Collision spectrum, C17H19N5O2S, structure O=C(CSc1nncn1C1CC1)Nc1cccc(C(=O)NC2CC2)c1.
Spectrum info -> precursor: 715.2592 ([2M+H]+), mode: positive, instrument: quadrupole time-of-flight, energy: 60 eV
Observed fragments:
301.076 100 C14H13N4O2S+
182.039 49 C7H8N3OS+
132.045 14 C8H6NO+
160.039 8 C9H6NO2+
154.043 5 C6H8N3S+
